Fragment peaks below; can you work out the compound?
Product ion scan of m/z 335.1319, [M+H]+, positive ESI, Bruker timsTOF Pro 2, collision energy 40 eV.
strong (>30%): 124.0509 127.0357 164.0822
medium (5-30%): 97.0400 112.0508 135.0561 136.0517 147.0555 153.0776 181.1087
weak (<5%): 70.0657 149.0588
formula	C16H16F2N4O2
smiles	O=C(Cc1cccc(F)c1F)NC1CCN(c2ncc[nH]c2=O)C1
